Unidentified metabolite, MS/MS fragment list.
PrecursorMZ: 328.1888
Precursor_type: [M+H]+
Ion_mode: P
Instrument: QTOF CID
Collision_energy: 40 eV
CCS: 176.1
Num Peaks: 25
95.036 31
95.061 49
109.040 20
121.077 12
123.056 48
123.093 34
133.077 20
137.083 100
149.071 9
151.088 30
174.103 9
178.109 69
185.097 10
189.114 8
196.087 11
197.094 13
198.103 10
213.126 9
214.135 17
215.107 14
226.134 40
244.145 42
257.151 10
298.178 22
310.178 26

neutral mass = 327.1808
precursor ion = C16H22N7O+
fragments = 178.109 C8H12N5+, 151.088 C8H11N2O+, 123.093 C7H11N2+, 123.056 C6H7N2O+, 95.061 C5H7N2+
formula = C16H21N7O
rdbe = 10
groups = aniline nitrogen, pyrazole, pyrimidine
smiles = C(C)Cc1cc(NC2CCOC2c2ccnn2C)n2ncnc2n1
